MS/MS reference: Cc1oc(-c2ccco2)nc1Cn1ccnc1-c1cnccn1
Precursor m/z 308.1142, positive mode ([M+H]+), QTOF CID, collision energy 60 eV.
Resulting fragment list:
69.0344[0.05] 93.0452[0.05] 94.0292[1.00] 95.0130[0.03] 120.0563[0.05] 147.0673[0.10]
162.0555[0.03]
